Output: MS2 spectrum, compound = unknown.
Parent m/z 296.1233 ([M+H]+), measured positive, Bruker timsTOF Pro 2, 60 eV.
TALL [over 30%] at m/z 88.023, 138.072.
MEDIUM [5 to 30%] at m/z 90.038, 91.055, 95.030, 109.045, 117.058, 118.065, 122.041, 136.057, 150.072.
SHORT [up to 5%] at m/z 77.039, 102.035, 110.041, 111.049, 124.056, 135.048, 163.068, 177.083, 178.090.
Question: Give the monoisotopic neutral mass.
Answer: 295.1155
Question: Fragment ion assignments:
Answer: 138.072 C8H9FN+; 122.041 C7H5FN+; 88.023 C3H6NS+
Question: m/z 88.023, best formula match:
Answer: C3H6NS+
Question: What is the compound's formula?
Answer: C14H18FN3OS
Question: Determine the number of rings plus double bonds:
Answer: 7
Question: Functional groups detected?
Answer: amide; secondary amine; aniline nitrogen; thioether; benzene ring; piperazine; aryl fluoride
Question: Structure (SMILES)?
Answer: C1CN(c2ccccc2F)CCN1C(=O)C1CSCN1
